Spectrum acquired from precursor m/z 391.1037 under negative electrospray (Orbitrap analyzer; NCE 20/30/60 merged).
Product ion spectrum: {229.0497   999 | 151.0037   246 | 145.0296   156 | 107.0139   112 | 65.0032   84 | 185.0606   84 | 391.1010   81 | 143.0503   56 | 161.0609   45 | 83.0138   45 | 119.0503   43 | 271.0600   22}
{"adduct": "[M-H]-", "formula": "C19H20O9", "fragments": "229.0497 C13H9O4-; 185.0606 C12H9O2-; 151.0037 C7H3O4-; 107.0139 C6H3O2-; 65.0032 C4HO-", "np_class": "Polyketides; Phloroglucinols", "smiles": "O=C(c1ccccc1)c1c(O)cc(O)cc1OC1OC(CO)C(O)C(O)C1O", "name": "garcimangosone D", "reported_from": "Asemeia floribunda, Hypericum thasium, Hypericum sampsonii"}
